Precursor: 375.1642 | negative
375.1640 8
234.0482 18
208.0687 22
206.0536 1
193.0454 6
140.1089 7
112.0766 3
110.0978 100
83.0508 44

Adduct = [M-H]-
Candidate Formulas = C19H22F2N4O2 (+1.0 ppm), C16H26ClF5N2 (+2.7 ppm), C14H25FN6O3S (+5.8 ppm); 88 CHNOPSFCl formulas within 10 ppm
Formula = C19H22F2N4O2
Precursor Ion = C19H21F2N4O2-
Fragments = 208.0687 C10H8F2N3-, 110.0978 C7H12N-, 83.0508 C5H7O-
Smiles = Cn1nc(-c2ccc(F)cc2F)cc1NC(=O)N1CCOCC2(CCC2)C1
Instrument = Bruker timsTOF Pro 2
Collision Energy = 40 eV
Ccs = 194.1
